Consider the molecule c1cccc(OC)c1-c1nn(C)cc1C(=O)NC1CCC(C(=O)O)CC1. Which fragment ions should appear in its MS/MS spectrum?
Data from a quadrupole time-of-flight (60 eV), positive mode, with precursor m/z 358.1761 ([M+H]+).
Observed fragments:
m/z 79.054 / 5 C6H7+ | 81.070 / 8 C6H9+ | 118.065 / 5 | 131.049 / 5 | 144.066 / 5 C6H10NO3+ | 146.060 / 7 | 172.064 / 13 C10H8N2O+ | 174.079 / 18 C10H10N2O+ | 187.086 / 5 C11H11N2O+ | 199.051 / 6 C11H7N2O2+ | 200.059 / 100 C11H8N2O2+ | 215.082 / 6 C12H11N2O2+
Collision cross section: 188.8
